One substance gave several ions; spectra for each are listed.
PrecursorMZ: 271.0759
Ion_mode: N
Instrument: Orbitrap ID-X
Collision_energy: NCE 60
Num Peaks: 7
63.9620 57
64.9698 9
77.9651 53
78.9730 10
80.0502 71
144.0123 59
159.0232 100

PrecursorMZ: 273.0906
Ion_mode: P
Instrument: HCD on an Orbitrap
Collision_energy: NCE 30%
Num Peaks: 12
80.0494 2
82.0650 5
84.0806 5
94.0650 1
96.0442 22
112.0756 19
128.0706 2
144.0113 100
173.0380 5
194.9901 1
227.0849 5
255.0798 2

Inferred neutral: 272.0832 from 271.0759 as [M-H]-, 272.0833 from 273.0906 as [M+H]+
{"formula": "C11H16N2O4S", "fragments": "from the [M-H]- precursor, 159.0232 C5H7N2O2S-, 144.0123 C5H6NO2S-, 80.0502 C5H6N-, 77.9651 NO2S-, 63.9620 O2S-", "smiles": "Cn1ccc(S(=O)(=O)N2CCC(C(=O)O)CC2)c1"}
